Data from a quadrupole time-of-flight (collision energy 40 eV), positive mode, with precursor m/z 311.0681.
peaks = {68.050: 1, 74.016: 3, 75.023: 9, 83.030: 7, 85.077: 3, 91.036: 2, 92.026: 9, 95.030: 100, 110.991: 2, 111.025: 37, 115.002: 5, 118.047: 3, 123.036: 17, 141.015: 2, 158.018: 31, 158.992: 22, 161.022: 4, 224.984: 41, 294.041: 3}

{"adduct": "[M+H]+", "formula": "C11H13F3N2O3S", "smiles": "NC1CCN(S(=O)(=O)c2ccccc2OC(F)(F)F)C1"}
